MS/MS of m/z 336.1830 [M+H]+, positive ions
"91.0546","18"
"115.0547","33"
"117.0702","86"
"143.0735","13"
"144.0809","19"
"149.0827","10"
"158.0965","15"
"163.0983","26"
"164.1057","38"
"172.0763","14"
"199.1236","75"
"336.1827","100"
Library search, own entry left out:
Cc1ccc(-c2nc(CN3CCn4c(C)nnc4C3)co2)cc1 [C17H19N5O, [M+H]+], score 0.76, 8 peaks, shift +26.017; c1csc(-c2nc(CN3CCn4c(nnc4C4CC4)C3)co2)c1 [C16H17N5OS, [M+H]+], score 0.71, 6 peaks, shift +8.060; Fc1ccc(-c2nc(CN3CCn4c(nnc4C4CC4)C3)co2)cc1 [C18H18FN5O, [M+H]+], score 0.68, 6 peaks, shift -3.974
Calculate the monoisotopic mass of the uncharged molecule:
335.1746
Possible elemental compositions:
C16H22FN5O2 (-0.1 ppm), C18H26ClN3O (-2.1 ppm), C19H21N5O (+3.3 ppm), C11H25N7O3S (+5.3 ppm); 25 CHNOPSFCl formulas within 10 ppm
What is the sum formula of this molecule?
C19H21N5O
Can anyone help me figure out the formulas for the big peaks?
199.1236 C13H15N2+; 172.0763 C11H10NO+; 163.0983 C8H11N4+; 144.0809 C10H10N+; 91.0546 C7H7+
Canonical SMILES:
Cc1ccc(-c2nc(CN3CCn4c(nnc4C4CC4)C3)co2)cc1
Instrument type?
Bruker timsTOF Pro 2
Which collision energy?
20/40/60 eV combined
Collision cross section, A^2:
173.9
